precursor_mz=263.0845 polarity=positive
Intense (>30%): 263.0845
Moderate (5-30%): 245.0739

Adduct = [M+H]+
Neutral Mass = 262.0776
Formula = C13H14N2O2S
Groups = carboxylic acid, benzene ring, piperidine, thiazole
Smiles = O=C(O)C1CCCN(c2nc3ccccc3s2)C1
Instrument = Orbitrap ID-X
Collision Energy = 20% (normalized)
